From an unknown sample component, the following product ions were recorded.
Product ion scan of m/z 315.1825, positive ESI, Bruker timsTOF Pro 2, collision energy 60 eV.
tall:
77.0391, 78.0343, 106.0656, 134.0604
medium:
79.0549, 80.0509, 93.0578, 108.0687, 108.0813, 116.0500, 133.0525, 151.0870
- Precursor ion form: [M+H]+
- Based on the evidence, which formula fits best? C17H22N4O2
- Functional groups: amide; pyridine
- Name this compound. 3-ethyl-N-[(1S,3R)-3-[(5-methyl-1,3,4-oxadiazol-2-yl)methyl]cyclopentyl]pyridine-4-carboxamide
- Enter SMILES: CCc1cnccc1C(=O)NC1CCC(Cc2nnc(C)o2)C1
